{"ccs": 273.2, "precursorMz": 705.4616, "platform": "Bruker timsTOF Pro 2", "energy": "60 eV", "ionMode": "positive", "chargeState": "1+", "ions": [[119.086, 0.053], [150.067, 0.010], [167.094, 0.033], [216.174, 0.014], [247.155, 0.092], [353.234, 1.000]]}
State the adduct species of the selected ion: [2M+H]+. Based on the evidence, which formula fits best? C21H28N4O. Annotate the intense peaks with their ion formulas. 353.234 C21H29N4O+; 247.155 C13H19N4O+; 167.094 C7H11N4O+; 119.086 C9H11+. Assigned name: N-{[1-(2,4-dimethylphenyl)cyclopentyl]methyl}-5H,6H,7H,8H-[1,2,4]triazolo[4,3-a]pyridine-6-carboxamide. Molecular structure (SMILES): Cc1ccc(C2(CNC(=O)C3CCc4nncn4C3)CCCC2)c(C)c1.
